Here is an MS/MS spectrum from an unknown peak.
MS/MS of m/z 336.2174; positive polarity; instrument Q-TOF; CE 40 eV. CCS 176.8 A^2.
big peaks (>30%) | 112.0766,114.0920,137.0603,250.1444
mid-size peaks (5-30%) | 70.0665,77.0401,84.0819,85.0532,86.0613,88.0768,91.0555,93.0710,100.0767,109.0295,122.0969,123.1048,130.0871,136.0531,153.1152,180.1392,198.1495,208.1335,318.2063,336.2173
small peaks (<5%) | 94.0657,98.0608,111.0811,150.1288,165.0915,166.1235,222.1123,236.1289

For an [M+H]+ ion, the uncharged species has mass 336.2174 - 1.0073 = 335.2101 Da.
Mass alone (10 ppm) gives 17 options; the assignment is C19H29NO4, error +1.4 ppm, RDBE 6.
Interpreting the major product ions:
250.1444 C14H20NO3+, loss of C5H10O
208.1335 C12H18NO2+, loss of C7H12O2
198.1495 C11H20NO2+, loss of C8H10O2
137.0603 C8H9O2+, loss of C11H21NO2
114.0920 C6H12NO+, loss of C13H18O3
112.0766 C6H10NO+, loss of C13H20O3
86.0613 C4H8NO+, loss of C15H22O3
Fragment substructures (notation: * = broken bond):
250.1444 *C1COCCN1CCOc1ccccc1OCC
208.1335 *CCN(*)CCOc1ccccc1OCC
198.1495 *CCN1CCOCC1C1CCCC1O
137.0603 *Oc1ccccc1OCC
We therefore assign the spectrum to CCOc1ccccc1OCCN1CCOCC1C1CCCC1O, a compound of formula C19H29NO4.
